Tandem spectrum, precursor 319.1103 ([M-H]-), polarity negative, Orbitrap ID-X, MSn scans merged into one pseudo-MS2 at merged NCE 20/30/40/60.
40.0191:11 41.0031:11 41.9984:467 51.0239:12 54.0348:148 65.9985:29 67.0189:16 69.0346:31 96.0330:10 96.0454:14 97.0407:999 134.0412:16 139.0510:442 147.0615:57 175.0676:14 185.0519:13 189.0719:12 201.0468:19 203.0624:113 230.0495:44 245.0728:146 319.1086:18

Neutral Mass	320.1172
Formula	C16H17FN2O4
Fragments	139.0510 C6H7N2O2-; 97.0407 C4H5N2O-; 41.9984 CNO-
Diagnostic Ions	41.9984 = cyanate
Smiles	COC(=O)C1C(c2cccc(F)c2)c2c([nH][nH]c2=O)CC1(C)O
Name	methyl 4-(3-fluorophenyl)-3,6-dihydroxy-6-methyl-4,5,6,7-tetrahydro-1H-indazole-5-carboxylate
